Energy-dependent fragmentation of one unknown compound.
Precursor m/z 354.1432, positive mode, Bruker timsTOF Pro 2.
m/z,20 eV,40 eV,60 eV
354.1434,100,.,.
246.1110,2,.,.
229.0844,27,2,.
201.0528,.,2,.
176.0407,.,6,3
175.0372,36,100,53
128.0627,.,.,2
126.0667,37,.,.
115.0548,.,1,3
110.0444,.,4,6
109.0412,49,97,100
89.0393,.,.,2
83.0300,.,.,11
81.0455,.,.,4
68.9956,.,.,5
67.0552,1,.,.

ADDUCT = [M+H]+
FRAGMENTS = 229.0844 C12H12F3O+, 175.0372 C8H6F3O+, 126.0667 C5H8N3O+
FORMULA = C17H18F3N3O2
SMILES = c1(C)c[nH]nc1C(=O)NCC1(c2cccc(OC(F)(F)F)c2)CCC1
